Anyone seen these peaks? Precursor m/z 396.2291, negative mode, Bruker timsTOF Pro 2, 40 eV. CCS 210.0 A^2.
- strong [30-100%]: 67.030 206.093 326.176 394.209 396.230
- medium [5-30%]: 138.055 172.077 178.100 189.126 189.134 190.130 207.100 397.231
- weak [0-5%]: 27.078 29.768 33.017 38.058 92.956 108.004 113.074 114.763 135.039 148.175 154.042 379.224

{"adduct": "[M-H]-", "neutral_mass": "397.2365", "formula": "C23H31N3O3", "rdbe": "10", "groups": "amide; alcohol; benzene ring; imidazole", "smiles": "O=C(NC1CC(Cn2ccnc2)CC1O)C1(c2ccc(C)c(C)c2)CCOCC1"}
